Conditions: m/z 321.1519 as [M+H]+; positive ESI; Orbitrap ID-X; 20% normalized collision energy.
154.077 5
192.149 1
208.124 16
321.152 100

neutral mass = 320.1449
formula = C16H18F2N4O
smiles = CCc1ncnc(N2CCC(COc3ccc(F)cn3)C2)c1F
name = 4-ethyl-5-fluoro-6-(3-{[(5-fluoropyridin-2-yl)oxy]methyl}pyrrolidin-1-yl)pyrimidine
